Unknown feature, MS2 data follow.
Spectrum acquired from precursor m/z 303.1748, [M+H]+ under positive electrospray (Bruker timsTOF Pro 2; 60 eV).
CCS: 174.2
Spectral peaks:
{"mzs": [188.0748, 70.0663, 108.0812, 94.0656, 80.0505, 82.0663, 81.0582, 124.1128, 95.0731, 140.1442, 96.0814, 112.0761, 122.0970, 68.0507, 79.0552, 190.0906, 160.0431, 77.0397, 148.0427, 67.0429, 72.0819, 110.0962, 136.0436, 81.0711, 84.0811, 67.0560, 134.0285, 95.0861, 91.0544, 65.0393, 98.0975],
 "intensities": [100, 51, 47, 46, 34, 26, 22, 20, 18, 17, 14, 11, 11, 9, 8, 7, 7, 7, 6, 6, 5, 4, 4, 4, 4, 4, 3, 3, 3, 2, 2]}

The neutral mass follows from [M+H]+ as 303.1748 - 1.0073 = 302.1675 Da.
We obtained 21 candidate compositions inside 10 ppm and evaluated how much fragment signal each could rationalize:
C14H24ClFN4 +0.6 ppm, 71%
C12H20F2N6O +2.8 ppm, 98%
C14H26N2O3S +3.7 ppm, 98%
C15H19FN6 +6.6 ppm, 95%
C11H22N6O4 -9.0 ppm, 73%
Both C14H26N2O3S and C12H20F2N6O annotate the same product ions, yet the formula is C14H26N2O3S (+3.7 ppm, RDBE 3).
Interpretation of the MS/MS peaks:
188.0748 C8H14NO2S+, loss of C6H13NO
108.0812 C7H10N+, loss of C7H17NO3S
94.0656 C6H8N+, loss of C8H19NO3S
80.0505 C5H6N+, loss of C9H21NO3S
70.0663 C4H8N+, loss of C10H19NO3S
Observed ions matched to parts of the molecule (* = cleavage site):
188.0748 *CCCC(*)N1CCS(=O)(=O)CC1
It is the C14H26N2O3S compound drawn as CC(C)(C)CN1CCCC(N2CCS(=O)(=O)CC2)C1=O.
Heads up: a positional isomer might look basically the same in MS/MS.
